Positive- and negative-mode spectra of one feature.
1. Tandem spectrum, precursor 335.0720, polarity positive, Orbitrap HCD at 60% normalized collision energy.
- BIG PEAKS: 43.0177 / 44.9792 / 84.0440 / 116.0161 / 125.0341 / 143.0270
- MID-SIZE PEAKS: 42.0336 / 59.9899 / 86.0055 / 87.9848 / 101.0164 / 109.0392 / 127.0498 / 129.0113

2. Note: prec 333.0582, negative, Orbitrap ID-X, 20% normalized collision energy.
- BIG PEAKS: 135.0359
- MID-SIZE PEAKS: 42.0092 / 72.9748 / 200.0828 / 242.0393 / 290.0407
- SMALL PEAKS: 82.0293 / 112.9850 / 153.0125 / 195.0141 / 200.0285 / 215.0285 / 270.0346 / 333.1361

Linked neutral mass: 334.0647 from 335.0720 as [M+H]+, 334.0655 from 333.0582 as [M-H]-
Elemental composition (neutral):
C13H11FN6O2S
Main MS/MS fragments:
from the [M-H]- precursor, 82.0293 C4H4NO-, 72.9748 C2HOS-
Please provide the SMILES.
Cc1cc(NC(=O)CSc2nnnn2-c2ccccc2F)no1
